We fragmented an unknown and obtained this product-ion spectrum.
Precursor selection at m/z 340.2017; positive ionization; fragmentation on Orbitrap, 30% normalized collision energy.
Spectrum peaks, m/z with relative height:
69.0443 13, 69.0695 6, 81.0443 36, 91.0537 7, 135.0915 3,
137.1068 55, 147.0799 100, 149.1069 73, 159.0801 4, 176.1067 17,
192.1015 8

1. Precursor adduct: [M+H]+
2. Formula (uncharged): C20H25N3O2
3. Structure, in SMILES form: COc1cccc2c1C(C(=O)NCc1cnn(CC3CCC3)c1)CC2
